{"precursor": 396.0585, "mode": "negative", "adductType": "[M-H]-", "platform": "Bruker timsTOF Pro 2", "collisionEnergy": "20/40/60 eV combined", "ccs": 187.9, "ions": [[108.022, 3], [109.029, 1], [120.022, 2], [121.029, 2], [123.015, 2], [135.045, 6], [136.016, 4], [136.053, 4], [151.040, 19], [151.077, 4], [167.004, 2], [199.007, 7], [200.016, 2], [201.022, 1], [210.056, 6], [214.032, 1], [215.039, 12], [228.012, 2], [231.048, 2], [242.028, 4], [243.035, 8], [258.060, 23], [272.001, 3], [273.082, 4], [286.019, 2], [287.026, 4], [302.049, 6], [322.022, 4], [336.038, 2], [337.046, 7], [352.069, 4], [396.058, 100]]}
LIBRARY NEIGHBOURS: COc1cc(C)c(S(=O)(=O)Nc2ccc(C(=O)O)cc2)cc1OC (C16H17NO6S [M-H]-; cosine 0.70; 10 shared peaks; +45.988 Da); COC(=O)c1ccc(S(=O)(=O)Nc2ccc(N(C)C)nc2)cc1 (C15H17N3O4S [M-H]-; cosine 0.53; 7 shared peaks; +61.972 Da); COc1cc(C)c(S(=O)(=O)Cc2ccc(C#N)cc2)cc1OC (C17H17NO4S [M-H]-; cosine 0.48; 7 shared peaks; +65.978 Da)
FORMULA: C17H19NO6S2
FRAGMENTS: 352.069 C16H18NO4S2-, 337.046 C15H15NO4S2-, 302.049 C15H12NO4S-, 258.060 C14H12NO2S-, 215.039 C9H11O4S-, 199.007 C8H7O4S-, 136.053 C8H8O2-, 135.045 C8H7O2-
RDBE: 9
SMILES: COc1cc(C)c(S(=O)(=O)Nc2ccc(C(=O)O)cc2SC)cc1OC
